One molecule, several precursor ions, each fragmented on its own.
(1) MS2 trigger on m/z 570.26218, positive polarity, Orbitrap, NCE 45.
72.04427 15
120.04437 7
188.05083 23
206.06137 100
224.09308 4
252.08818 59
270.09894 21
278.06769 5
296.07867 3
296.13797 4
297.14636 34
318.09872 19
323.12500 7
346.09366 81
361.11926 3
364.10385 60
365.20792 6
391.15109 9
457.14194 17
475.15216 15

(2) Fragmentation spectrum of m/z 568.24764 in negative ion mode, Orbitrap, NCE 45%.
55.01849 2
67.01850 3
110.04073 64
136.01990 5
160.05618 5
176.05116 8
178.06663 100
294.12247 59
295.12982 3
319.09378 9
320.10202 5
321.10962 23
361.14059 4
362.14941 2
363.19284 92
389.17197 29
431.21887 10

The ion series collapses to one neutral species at 569.2549 from 570.26218 as [M+H]+; 569.2549 from 568.24764 as [M-H]-.
Q: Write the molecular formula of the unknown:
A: C31H32FN7O3
Q: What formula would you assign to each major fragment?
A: from the [M-H]- precursor, 431.21887 C24H27N6O2-; 363.19284 C20H23N6O-; 321.10962 C16H13N6O2-; 176.05116 C10H7FNO-; 110.04073 C6H5FN-
Q: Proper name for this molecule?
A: CDK9-IN-8
Q: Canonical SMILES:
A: N(c1ccc(NC(=O)C2(C(=O)Nc3ccc(F)cc3)CC2)cc1)c1ncc2cc(C(=O)N(C)C)n(C3CCCC3)c2n1
